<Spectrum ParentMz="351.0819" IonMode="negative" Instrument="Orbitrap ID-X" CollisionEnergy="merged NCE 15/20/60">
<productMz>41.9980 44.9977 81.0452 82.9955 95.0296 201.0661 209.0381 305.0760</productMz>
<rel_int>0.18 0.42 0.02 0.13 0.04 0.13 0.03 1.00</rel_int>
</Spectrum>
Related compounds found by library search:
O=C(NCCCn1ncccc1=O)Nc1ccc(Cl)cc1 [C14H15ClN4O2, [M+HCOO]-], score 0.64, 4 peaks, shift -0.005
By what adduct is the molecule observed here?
[M+HCOO]-
Formulas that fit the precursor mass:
C15H15FN2O2S (-0.4 ppm), C23H11F (-2.6 ppm), C11H18ClF3O4 (-2.9 ppm), C10H18F4N2S2 (-3.5 ppm), C8H18ClF2N4O2P (+4.2 ppm); 31 CHNOPSFCl formulas within 5 ppm
Elemental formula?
C15H15FN2O2S
Annotate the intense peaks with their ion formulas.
305.0760 C15H14FN2O2S-; 209.0381 C9H9N2O2S-; 201.0661 C11H9N2O2-; 95.0296 C6H4F-; 82.9955 C4H3S-; 41.9980 CNO-
Telltale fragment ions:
41.9980 = cyanate
What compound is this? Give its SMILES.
O=C(NCCCNC(=O)c1ccccc1F)c1cccs1
